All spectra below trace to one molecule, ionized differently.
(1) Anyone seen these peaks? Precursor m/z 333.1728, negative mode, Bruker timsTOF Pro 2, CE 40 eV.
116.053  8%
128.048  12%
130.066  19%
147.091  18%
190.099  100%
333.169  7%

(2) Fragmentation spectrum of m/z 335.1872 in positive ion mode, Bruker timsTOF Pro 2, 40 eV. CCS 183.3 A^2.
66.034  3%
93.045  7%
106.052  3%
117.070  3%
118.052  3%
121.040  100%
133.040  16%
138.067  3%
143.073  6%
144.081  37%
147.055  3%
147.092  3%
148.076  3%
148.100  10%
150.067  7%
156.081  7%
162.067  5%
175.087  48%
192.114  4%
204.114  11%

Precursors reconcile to 334.1801 from 333.1728 as [M-H]-, 334.1799 from 335.1872 as [M+H]+.
{"formula": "C20H22N4O", "fragments": "from the [M-H]- precursor, 190.099 C10H12N3O-, 147.091 C9H11N2-, 130.066 C9H8N-", "name": "6-[(cyclopropylmethyl)amino]-N-[2-(1H-indol-3-yl)ethyl]pyridine-3-carboxamide", "smiles": "O=C(NCCc1c[nH]c2ccccc12)c1ccc(NCC2CC2)nc1"}
